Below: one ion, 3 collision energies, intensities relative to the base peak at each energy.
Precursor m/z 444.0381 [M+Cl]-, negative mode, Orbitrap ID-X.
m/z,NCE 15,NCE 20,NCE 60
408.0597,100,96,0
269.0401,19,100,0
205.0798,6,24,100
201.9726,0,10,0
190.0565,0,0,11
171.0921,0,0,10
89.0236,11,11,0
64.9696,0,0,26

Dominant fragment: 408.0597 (C18H19ClN3O2S2-) at low energy, 205.0798 (C11H13N2S-) at high energy.
Top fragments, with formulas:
408.0597 C18H19ClN3O2S2-, 205.0798 C11H13N2S-, 190.0565 C10H10N2S-, 64.9696 HO2S-
Assigned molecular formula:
C18H20ClN3O2S2
Give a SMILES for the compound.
O=S(=O)(NCc1ccc(Cl)cc1)c1c(C)sc(C)c1-c1n[nH]c(C)c1C
Putative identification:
N-[(4-CHLOROPHENYL)METHYL]-4-(3,4-DIMETHYL-1H-PYRAZOL-5-YL)-2,5-DIMETHYLTHIOPHENE-3-SULFONAMIDE
